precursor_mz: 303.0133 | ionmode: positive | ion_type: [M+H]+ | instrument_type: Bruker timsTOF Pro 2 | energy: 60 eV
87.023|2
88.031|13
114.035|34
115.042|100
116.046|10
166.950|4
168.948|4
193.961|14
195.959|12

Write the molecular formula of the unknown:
C14H11BrN2O
Structural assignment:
Cc1cccn(Cc2ccc(C#N)cc2Br)c1=O
Identify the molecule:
3-bromo-4-[(3-methyl-2-oxo-1,2-dihydropyridin-1-yl)methyl]benzonitrile
